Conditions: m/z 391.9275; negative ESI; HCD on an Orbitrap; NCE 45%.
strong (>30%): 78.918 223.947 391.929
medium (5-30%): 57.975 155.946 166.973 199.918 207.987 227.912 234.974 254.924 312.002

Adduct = [M-H]-
Precursor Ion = C15H8BrClN3OS-
Formula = C15H9BrClN3OS
Rdbe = 12
Groups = amide, benzene ring, pyridine, thiazole, aryl chloride, aryl bromide
Name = 5-bromo-N-[4-(4-chlorophenyl)-1,3-thiazol-2-yl]nicotinamide
Smiles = O=C(Nc1nc(-c2ccc(Cl)cc2)cs1)c1cncc(Br)c1
